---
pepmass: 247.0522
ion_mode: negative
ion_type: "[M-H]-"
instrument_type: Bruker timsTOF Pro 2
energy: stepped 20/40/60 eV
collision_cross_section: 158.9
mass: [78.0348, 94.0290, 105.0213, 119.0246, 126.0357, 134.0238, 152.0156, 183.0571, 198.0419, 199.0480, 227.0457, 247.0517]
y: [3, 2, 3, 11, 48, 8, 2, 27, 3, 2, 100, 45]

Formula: C12H9FN2O3
Fragments: 227.0457 C12H7N2O3-; 134.0238 C7H4NO2-; 126.0357 C6H5FNO-; 119.0246 C6H3N2O-; 105.0213 C6H3NO-
Neutral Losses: FH (hydrogen fluoride) to 227.0457
Groups: amide, phenol, benzene ring, pyridine, aryl fluoride
Smiles: O=C(Nc1cccc(O)c1F)c1ncccc1O
